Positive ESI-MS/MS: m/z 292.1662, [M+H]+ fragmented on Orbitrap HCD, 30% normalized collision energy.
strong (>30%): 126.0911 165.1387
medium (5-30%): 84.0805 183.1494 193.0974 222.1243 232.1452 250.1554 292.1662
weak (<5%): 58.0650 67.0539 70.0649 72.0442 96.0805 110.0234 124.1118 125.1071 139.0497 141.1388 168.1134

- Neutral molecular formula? C15H21N3O3
- Write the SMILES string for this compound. CC(=O)N(CC1CCCN1C(=O)Cc1ccon1)C1CC1
